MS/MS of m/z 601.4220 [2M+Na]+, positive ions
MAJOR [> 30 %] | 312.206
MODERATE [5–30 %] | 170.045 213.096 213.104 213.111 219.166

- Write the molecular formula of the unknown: C17H27N3O
- Major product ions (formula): 312.206 C17H27N3NaO+; 213.104 C13H13N2O+
- SMILES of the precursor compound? CCC1(C)CN(C(=O)NC(c2ncccc2C)C(C)C)C1
- Instrument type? Bruker timsTOF Pro 2
- Collision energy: 60 eV
- CCS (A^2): 258.8
